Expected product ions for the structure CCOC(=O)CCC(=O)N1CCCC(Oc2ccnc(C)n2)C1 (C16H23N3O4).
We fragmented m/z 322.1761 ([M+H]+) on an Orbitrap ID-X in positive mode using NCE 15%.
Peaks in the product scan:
84.0806 41 C5H10N+
129.0546 5 C6H9O3+
166.0863 5 C9H12NO2+
212.1285 100 C11H18NO3+
322.1768 4 C16H24N3O4+
